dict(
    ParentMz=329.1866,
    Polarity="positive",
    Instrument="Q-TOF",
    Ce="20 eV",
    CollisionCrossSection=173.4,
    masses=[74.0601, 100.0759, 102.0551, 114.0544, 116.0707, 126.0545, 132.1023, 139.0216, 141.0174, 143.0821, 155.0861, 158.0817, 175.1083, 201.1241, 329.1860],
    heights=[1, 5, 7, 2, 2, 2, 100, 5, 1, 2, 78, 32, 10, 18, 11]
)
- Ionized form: [M+H]+
- Provide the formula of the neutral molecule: C19H24N2O3
- SMILES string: c1cc(C(C)NC(=O)N2CCOC(COC)C2)c2ccccc2c1
